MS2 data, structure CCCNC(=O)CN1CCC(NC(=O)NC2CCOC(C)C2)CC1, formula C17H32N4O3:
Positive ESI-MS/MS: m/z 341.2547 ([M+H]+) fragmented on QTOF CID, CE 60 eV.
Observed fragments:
[
69.0705(2) <C5H9+>
70.0652(22) <C4H8N+>
72.0808(8) <C4H10N+>
84.0813(3) <C5H10N+>
96.0445(7) <C5H6NO+>
96.0809(30) <C6H10N+>
139.0871(100) <C7H11N2O+>
]
